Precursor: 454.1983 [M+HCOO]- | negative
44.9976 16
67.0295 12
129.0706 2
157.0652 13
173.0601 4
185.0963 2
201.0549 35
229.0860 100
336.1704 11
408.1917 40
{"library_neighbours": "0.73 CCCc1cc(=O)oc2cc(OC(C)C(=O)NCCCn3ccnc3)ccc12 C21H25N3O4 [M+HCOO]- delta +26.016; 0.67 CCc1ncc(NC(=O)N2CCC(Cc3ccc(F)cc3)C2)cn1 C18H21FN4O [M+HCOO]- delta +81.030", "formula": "C23H27N3O4", "fragments": "408.1917 C23H26N3O4-, 229.0860 C14H13O3-, 201.0549 C12H9O3-, 157.0652 C11H9O-, 67.0295 C3H3N2-", "neutral_losses": "CH2O2 (formic acid from the adduct) to 408.1917", "rdbe": "12", "smiles": "Cc1c(OC(C)C(=O)NCCCn2ccnc2)ccc2c3c(c(=O)oc12)CCCC3", "instrument": "Orbitrap ID-X, MSn scans merged into one pseudo-MS2", "collision_energy": "NCE 15/20/40/60 merged"}
